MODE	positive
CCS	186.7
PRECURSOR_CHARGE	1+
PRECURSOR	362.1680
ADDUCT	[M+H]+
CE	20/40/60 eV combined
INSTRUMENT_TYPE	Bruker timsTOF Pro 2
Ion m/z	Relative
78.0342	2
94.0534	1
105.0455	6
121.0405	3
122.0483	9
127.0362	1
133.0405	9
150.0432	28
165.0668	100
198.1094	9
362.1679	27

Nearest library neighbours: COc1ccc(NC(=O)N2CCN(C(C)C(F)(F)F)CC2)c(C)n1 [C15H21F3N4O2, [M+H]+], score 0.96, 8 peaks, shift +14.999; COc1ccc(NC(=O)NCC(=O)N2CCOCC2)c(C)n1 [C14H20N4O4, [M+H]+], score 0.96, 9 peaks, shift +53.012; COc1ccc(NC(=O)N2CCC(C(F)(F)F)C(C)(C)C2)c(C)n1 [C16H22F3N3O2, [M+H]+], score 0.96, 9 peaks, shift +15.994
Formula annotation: C19H21F2N3O2
Composition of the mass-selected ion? C19H22F2N3O2+
In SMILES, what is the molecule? n1c(OC)ccc(NC(=O)N2CCCC(c3cc(F)ccc3F)C2)c1C
Compound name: 3-(2,5-difluorophenyl)-N-(6-methoxy-2-methylpyridin-3-yl)piperidine-1-carboxamide
